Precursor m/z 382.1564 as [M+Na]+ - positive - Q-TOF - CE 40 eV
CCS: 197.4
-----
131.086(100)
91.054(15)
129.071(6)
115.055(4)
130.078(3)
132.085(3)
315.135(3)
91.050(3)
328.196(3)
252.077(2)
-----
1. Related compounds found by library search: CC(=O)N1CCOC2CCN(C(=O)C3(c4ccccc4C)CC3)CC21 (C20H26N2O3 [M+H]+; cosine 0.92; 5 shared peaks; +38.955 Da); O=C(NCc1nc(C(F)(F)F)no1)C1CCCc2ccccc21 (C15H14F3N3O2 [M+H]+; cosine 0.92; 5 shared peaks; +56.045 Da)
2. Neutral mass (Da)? 359.1667
3. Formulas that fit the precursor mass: C19H25N3O2S (+1.2 ppm), C16H23F2N3O4 (+4.2 ppm), C21H26ClNO2 (+5.5 ppm), C11H26FN5O5S (+9.2 ppm), C14H23ClFN7O (+9.8 ppm); 65 CHNOPSFCl formulas within 10 ppm
4. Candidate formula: C19H25N3O2S
5. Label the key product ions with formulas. 131.086 C10H11+; 130.078 C10H10+; 91.054 C7H7+
6. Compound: 1-cyclohexyl-N-(5-methyl-2,3-dihydro-1H-inden-1-yl)-1H-pyrazole-4-sulfonamide
7. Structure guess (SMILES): Cc1ccc2c(c1)CCC2NS(=O)(=O)c1cnn(C2CCCCC2)c1
